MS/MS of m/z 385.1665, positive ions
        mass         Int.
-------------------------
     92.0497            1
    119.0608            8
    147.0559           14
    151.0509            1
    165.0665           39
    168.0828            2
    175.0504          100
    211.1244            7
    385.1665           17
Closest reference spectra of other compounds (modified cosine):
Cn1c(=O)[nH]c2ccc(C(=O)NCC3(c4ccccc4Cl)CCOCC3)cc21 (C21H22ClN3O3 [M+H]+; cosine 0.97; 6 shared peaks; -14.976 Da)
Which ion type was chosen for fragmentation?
[M+H]+
Anyone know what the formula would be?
C20H21FN4O3
Key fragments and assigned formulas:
211.1244 C11H16FN2O+; 175.0504 C9H7N2O2+; 119.0608 C7H7N2+
Degrees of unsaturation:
12
Structure, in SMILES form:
COc1cc(F)ccc1N1CCN(C(=O)c2ccc3[nH]c(=O)n(C)c3c2)CC1
Name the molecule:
6-[4-(4-fluoro-2-methoxyphenyl)piperazine-1-carbonyl]-1-methyl-2,3-dihydro-1H-1,3-benzodiazol-2-one
Instrument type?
Orbitrap ID-X
Collision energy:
stepped or merged NCE 15/20/30/60
